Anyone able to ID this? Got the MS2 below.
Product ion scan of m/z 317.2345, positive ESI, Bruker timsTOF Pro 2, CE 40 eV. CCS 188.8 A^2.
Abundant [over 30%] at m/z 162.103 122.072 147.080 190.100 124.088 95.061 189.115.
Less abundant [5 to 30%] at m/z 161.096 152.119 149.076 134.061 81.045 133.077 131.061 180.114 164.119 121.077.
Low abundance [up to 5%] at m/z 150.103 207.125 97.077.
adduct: [M+H]+
neutral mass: 316.2263
precursor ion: C18H29N4O+
fragments: 190.100 C10H12N3O+; 189.115 C10H13N4+; 162.103 C9H12N3+; 161.096 C11H13O+; 147.080 C10H11O+; 124.088 C6H10N3+; 122.072 C6H8N3+; 95.061 C5H7N2+
formula: C18H28N4O
smiles: C1CC1N(C(=O)c1cc(C)nc(NC)n1)C1CCC(CC)CC1
name: N-cyclopropyl-N-(4-ethylcyclohexyl)-6-methyl-2-(methylamino)pyrimidine-4-carboxamide
